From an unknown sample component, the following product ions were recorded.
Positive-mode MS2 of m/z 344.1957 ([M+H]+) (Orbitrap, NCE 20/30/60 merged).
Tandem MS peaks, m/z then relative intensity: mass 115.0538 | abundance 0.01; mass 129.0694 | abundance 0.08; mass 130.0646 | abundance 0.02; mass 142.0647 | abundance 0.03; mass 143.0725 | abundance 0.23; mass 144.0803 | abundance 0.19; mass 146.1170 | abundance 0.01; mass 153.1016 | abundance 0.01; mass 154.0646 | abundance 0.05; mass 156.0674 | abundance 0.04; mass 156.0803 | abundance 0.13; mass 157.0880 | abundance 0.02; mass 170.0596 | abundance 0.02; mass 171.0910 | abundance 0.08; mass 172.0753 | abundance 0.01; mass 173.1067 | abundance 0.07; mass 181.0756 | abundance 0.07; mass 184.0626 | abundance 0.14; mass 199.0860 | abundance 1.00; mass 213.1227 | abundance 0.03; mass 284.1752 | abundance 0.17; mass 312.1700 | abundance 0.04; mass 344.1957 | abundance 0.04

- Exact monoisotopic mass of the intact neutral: 343.1896
- Give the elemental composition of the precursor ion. C19H26N3O3+
- What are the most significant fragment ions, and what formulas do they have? 284.1752 C17H22N3O+; 199.0860 C12H11N2O+; 184.0626 C11H8N2O+; 144.0803 C10H10N+; 143.0725 C10H9N+
- what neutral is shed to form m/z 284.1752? C2H4O2
- Formula: C19H25N3O3
- Predicted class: Organic acids and derivatives > Carboxylic acids and derivatives
- Groups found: ester; methoxy; urea; benzene ring; indole
- SMILES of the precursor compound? COC(=O)C(CC(C)C)NC(=O)N1CCc2c([nH]c3ccccc23)C1
